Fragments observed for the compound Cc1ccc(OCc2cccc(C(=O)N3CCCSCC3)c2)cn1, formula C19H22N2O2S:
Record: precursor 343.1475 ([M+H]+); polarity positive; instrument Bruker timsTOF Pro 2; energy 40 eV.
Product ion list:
+++ [> 30 %]	118.0419 [C8H6O+], 119.0493 [C8H7O+], 226.0867 [C14H12NO2+]
++ [5–30 %]	90.0468 [C7H6+], 91.0545 [C7H7+], 198.0916 [C13H12NO+]
+ [≤ 5 %]	89.0390 [C7H5+]
